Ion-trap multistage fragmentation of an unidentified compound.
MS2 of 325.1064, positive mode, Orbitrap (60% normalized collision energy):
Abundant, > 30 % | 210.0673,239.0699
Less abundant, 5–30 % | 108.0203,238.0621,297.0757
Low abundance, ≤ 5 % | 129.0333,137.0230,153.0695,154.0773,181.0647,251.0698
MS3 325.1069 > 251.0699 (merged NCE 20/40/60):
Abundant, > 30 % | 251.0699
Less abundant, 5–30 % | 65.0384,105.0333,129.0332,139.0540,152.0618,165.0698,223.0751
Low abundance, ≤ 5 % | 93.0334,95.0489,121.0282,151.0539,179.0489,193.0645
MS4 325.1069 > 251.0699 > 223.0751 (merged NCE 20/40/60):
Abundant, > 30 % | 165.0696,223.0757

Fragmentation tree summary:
C19H17O5+ -(C3H6O2)-> C16H11O3+ -(CO)-> C15H11O2+
adduct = [M+H]+
formula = C19H16O5
smiles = CCOC(=O)COc1ccc2c(=O)cc(-c3ccccc3)oc2c1
name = Efloxate
